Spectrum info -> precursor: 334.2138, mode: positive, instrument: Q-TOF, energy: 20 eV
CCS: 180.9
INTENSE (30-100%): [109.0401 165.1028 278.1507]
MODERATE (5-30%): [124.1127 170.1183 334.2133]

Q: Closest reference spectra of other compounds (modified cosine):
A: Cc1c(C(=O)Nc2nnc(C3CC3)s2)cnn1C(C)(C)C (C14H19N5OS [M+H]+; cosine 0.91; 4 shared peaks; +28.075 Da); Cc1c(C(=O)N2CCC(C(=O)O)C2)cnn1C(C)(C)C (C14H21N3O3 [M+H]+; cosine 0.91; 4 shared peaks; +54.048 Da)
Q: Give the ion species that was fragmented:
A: [M+H]+
Q: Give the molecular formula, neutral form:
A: C18H27N3O3
Q: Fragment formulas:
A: 278.1507 C14H20N3O3+, 170.1183 C9H16NO2+, 165.1028 C9H13N2O+, 124.1127 C8H14N+, 109.0401 C5H5N2O+
Q: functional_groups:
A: carboxylic acid, amide, pyrrolidine, pyrazole
Q: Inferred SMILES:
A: C(C)(C)(C)n1ncc(C(=O)N2C(C(=O)O)CC3CCCCC32)c1C
